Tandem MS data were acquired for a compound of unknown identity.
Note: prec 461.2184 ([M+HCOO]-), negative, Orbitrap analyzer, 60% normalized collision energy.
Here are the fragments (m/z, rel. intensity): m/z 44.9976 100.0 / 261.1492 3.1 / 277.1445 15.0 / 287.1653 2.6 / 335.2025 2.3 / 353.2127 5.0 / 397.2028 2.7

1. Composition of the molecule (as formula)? C24H32O6
2. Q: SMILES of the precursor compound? CC12CCC(O)CC1CCC1C2C(=O)C(O)C2(C)C(c3ccc(=O)oc3)CCC12O
3. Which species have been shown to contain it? Bufo gargarizans, Bufo bufo
